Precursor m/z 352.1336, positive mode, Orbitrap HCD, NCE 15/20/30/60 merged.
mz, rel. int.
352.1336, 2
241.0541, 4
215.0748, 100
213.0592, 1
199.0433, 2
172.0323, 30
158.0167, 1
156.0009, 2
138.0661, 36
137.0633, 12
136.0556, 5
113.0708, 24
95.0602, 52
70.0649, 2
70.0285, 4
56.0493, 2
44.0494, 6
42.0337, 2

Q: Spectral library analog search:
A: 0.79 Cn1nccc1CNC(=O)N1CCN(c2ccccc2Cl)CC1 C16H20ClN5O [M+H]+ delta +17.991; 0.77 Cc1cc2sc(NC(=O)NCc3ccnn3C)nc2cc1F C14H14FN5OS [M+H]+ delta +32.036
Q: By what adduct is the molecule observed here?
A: [M+H]+
Q: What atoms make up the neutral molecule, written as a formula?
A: C16H19ClFN5O
Q: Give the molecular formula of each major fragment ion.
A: 215.0748 C10H13ClFN2+, 172.0323 C8H8ClFN+, 138.0661 C6H8N3O+, 113.0708 C5H9N2O+, 95.0602 C5H7N2+
Q: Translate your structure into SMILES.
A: Cc1cc(CNC(=O)N2CCN(c3ccc(F)cc3Cl)CC2)n[nH]1
